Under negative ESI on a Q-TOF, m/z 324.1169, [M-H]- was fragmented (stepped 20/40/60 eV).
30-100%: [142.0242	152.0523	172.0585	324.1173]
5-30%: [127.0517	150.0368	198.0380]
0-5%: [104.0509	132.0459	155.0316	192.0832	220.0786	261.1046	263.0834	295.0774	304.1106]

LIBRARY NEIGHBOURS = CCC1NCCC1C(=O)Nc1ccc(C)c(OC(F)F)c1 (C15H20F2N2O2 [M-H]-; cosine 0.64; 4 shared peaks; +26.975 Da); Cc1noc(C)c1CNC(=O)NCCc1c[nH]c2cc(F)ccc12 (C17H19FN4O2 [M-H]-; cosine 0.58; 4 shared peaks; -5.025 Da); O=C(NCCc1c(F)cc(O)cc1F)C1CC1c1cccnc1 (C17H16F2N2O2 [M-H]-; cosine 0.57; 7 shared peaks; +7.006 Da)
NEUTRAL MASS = 325.1238
FORMULA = C15H17F2N3O3
FRAGMENTS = 198.0380 C9H6F2NO2-; 172.0585 C8H8F2NO-; 155.0316 C8H5F2O-; 132.0459 C8H6NO-; 127.0517 C5H7N2O2-
SMILES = CCc1onc(C)c1NC(=O)NCCc1c(F)cc(O)cc1F
